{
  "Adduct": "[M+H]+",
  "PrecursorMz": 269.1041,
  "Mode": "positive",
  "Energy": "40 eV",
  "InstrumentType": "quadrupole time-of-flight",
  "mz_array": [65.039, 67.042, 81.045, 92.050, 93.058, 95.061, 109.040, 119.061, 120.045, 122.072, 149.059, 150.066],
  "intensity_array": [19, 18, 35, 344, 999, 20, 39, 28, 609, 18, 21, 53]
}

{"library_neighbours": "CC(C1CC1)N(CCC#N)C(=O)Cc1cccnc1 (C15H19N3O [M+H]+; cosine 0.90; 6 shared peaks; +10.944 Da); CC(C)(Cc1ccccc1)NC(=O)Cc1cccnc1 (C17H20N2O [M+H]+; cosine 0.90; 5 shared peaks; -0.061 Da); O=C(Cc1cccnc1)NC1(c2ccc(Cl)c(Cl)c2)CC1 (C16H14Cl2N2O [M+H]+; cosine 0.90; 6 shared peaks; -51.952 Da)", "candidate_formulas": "C11H21FO2S2 (+0.5 ppm), C6H14ClFN8O (+1.9 ppm), C14H12N4O2 (+3.0 ppm), C10H17FO7 (+3.7 ppm); 21 CHNOPSFCl formulas within 10 ppm", "formula": "C14H12N4O2", "fragments": "120.045 C7H6NO+, 93.058 C6H7N+, 92.050 C6H6N+", "smiles": "Cc1noc2ncc(NC(=O)Cc3cccnc3)cc12"}
